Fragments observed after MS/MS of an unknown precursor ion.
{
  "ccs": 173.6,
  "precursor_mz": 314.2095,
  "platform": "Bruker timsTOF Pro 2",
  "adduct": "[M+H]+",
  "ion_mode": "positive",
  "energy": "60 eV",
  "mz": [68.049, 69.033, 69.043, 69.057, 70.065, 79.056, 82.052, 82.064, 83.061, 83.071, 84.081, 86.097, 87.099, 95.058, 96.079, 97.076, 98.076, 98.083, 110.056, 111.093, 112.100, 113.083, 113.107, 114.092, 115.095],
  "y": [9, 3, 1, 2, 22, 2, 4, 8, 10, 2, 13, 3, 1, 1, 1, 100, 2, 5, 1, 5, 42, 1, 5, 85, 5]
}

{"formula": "C15H27N3O4", "smiles": "O=C(O)C1(N2CCN(CCN3CCOCC3)CC2)CCOC1"}
